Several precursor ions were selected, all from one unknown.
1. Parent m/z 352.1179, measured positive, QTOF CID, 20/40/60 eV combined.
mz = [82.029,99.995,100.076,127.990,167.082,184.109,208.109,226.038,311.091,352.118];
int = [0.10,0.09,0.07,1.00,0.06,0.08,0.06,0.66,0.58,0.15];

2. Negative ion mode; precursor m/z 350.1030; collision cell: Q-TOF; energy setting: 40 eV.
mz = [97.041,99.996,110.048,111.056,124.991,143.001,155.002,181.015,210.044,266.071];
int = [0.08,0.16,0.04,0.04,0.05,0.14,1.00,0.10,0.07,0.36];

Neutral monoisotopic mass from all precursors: 351.1106 from 352.1179 as [M+H]+; 351.1103 from 350.1030 as [M-H]-.
{"formula": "C15H18ClN5O3", "fragments": "from the [M+H]+ precursor, 226.038 C9H9ClN3O2+, 184.109 C8H14N3O2+, 127.990 C5H3ClNO+, 99.995 C4H3ClN+, 82.029 C4H4NO+", "smiles": "Cc1noc(C2COCCN2C2CN(C(=O)c3cc(Cl)c[nH]3)C2)n1"}
